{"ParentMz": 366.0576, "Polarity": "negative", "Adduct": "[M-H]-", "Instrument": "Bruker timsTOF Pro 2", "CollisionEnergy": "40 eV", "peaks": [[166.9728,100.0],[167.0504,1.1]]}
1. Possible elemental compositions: C17H18ClNO4S (+1.0 ppm), C10H12ClF6N5O (+3.9 ppm), C18H10F5NO2 (+4.6 ppm), C15H21Cl2FNO2P (-6.1 ppm), C14H22ClNO4S2 (-8.2 ppm); 137 CHNOPSFCl formulas within 10 ppm
2. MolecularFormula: C17H18ClNO4S
3. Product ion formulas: 166.9728 C8H4ClS-
4. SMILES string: O=C(O)CCN(C(=O)c1sc2ccccc2c1Cl)C1CCOCC1
